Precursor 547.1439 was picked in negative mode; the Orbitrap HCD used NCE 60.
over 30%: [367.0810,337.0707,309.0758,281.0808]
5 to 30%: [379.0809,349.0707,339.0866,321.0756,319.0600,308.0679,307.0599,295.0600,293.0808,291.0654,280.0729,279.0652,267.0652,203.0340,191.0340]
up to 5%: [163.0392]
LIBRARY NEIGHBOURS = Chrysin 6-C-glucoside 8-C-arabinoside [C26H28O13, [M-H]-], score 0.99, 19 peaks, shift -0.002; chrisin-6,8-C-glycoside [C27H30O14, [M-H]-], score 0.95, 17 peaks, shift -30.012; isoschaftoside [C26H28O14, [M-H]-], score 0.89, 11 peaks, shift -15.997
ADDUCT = [M-H]-
FORMULA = C26H28O13
SMILES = C1(O)C(CO)OC(c2c(O)c(C3OCC(O)C(O)C3O)c(O)c3c(=O)cc(-c4ccccc4)oc23)C(O)C1O
NAME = Chrysin 6-C-arabinoside 8-C-glucoside
